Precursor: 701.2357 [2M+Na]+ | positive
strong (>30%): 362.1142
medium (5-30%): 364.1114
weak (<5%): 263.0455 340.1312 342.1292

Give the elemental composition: C17H22ClNO4. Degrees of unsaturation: 7. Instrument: Bruker timsTOF Pro 2. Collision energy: 20/40/60 eV combined. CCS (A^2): 253.1.
